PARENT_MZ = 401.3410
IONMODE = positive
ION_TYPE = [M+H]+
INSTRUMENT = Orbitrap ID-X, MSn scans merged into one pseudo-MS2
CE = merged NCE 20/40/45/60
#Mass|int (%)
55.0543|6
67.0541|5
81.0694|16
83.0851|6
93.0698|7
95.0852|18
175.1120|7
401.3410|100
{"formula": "C27H44O2", "fragments": "95.0852 C7H11+, 93.0698 C7H9+, 81.0694 C6H9+", "class": "Lipids and lipid-like molecules / Steroids and steroid derivatives", "groups": "ketone, alcohol, steroid-type tetracycle", "smiles": "CC(C)CCCC(C)C1CCC2C3C(=O)C=C4CC(O)CCC4(C)C3CCC12C", "name": "7-Ketocholesterol"}
